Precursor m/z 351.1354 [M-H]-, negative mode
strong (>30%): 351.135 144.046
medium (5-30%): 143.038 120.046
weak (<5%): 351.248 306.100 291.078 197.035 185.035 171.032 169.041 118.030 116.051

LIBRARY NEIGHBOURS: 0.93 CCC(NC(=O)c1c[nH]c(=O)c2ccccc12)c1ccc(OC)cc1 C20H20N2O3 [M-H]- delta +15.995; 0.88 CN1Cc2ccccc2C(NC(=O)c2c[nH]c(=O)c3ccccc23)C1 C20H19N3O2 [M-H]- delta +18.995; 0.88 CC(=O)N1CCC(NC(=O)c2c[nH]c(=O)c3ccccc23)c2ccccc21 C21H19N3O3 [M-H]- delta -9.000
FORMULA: C20H20N2O4
FRAGMENTS: 291.078 C17H11N2O3-, 144.046 C9H6NO-, 143.038 C9H5NO-
SMILES: COc1ccc(C(CCO)NC(=O)c2c[nH]c(=O)c3ccccc23)cc1
INSTRUMENT: Bruker timsTOF Pro 2
COLLISION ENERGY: 20/40/60 eV combined
CCS: 193.8
